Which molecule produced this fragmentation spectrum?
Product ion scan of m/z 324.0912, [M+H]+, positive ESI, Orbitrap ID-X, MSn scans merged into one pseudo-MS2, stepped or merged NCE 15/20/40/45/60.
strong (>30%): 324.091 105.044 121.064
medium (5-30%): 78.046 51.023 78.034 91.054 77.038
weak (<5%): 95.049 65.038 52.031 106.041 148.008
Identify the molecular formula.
C16H13N5OS
Best-matching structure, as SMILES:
COc1ccc(Cc2nn3c(-c4cccnc4)nnc3s2)cc1
